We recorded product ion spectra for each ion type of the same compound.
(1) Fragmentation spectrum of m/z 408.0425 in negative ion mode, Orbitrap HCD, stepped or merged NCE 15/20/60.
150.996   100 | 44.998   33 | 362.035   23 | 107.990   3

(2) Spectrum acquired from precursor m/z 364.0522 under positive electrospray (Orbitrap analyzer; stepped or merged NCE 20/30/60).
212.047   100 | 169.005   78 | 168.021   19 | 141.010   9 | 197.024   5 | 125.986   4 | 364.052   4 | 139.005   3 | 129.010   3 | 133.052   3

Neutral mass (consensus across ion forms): 363.0443 from 408.0425 as [M+HCOO]-; 363.0449 from 364.0522 as [M+H]+
Proposed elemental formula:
C16H14ClN3O3S
Fragmentation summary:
from the [M+H]+ precursor, 212.047 C10H11ClNO2+; 169.005 C8H6ClO2+; 168.021 C8H7ClNO+; 141.010 C7H6ClO+
Putative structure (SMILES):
COc1cc(Cl)ccc1C(=O)NCCn1cnc2ccsc2c1=O
